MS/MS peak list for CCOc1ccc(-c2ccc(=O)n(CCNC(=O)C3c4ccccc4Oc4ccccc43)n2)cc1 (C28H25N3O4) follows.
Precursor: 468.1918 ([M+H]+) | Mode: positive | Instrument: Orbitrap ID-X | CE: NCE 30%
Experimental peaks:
181.065,100.0 "C13H9O+"|243.113,6.1 "C14H15N2O2+"|252.102,14.6 "C16H14NO2+"
